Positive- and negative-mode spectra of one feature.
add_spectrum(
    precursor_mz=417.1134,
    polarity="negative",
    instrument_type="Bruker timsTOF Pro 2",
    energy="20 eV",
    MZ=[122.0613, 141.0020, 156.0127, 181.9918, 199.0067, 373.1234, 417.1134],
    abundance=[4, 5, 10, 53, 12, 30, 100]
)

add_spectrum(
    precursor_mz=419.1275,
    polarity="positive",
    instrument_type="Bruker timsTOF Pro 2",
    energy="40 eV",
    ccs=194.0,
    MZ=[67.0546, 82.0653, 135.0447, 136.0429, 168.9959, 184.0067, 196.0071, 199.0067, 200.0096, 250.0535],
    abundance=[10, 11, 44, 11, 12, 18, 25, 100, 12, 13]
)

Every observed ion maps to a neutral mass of 418.1207 from 417.1134 as [M-H]-, 418.1202 from 419.1275 as [M+H]+.
{"formula": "C20H22N2O6S", "fragments": "from the [M+H]+ precursor, 250.0535 C12H12NO3S+; 199.0067 C8H7O4S+; 196.0071 C8H6NO3S+; 184.0067 C7H6NO3S+; 135.0447 C8H7O2+", "smiles": "COC(=O)c1ccccc1S(=O)(=O)N1CCC(C(=O)Nc2cccc(O)c2)CC1"}
